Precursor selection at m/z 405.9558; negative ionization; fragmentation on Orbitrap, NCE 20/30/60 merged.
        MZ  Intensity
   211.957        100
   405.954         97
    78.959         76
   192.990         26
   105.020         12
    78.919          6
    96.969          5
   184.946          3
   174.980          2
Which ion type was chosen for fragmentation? [M-H]-
What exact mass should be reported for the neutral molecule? 406.9630
Identify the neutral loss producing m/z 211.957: C5H7O6P
Neutral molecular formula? C10H11BrN5O6P
Compute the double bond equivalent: 8
Does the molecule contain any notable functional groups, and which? alcohol, phosphate, imidazole, pyrimidine, aryl bromide
Best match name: 8-Br-cAMP
What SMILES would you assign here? n1cnc(N)c2nc(Br)n(C3OC4COP(=O)(O)OC4C3O)c12
